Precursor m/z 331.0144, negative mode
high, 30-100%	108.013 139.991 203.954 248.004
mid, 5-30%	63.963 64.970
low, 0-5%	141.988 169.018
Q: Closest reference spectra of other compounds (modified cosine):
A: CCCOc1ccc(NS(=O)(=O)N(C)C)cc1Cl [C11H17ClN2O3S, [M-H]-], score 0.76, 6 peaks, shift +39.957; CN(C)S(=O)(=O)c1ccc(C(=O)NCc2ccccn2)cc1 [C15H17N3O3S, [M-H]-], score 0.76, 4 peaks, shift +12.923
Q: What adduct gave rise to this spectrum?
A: [M-H]-
Q: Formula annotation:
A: C10H12ClF3N2O3S
Q: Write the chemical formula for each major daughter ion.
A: 203.954 C6H3ClNO3S-; 139.991 C6H3ClNO-; 108.013 C2H6NO2S-
Q: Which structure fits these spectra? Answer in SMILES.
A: CN(C)S(=O)(=O)Nc1ccc(OCC(F)(F)F)c(Cl)c1
Q: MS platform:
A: Bruker timsTOF Pro 2
Q: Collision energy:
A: 40 eV
Q: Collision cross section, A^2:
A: 166.7
